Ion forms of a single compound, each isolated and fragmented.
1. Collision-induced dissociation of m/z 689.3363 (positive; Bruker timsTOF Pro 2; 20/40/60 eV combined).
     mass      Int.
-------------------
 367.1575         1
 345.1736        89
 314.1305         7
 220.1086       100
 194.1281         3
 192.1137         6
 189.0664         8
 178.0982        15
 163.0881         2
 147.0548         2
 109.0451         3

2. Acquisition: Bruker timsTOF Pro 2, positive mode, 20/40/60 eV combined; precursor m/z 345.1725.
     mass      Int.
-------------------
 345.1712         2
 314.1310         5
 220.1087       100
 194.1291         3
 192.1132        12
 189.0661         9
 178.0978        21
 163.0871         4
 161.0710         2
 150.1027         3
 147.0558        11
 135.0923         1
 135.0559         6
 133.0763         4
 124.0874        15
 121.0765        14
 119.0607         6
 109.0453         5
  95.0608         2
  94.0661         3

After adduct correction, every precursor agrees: 344.1645 from 689.3363 as [2M+H]+; 344.1652 from 345.1725 as [M+H]+.
formula: C18H21FN4O2
fragments: from the [M+H]+ precursor, 220.1087 C11H14N3O2+; 192.1132 C10H14N3O+; 178.0978 C9H12N3O+; 124.0874 C6H10N3+; 121.0765 C7H9N2+
name: N-[(3-fluorophenyl)methyl]-1-methyl-2-(1-methyl-1H-pyrazol-4-yl)-6-oxopiperidine-3-carboxamide
smiles: CN1C(=O)CCC(C(=O)NCc2cccc(F)c2)C1c1cnn(C)c1
